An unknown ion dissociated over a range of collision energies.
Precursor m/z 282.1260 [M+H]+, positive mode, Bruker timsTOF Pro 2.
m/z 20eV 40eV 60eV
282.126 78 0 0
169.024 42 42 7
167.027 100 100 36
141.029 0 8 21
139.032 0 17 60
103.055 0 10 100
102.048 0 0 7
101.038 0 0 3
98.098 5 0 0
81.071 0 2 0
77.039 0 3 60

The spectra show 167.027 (C9H8ClO+) as the strongest signal at low energy, with 103.055 (C8H7+) taking its place at high energy.
Question: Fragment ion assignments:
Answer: 167.027 C9H8ClO+; 139.032 C8H8Cl+; 103.055 C8H7+; 77.039 C6H5+
Question: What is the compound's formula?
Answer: C15H20ClNO2
Question: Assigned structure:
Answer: Cc1cc(Cl)c(C(=O)N2CCC(CCO)C2)cc1C
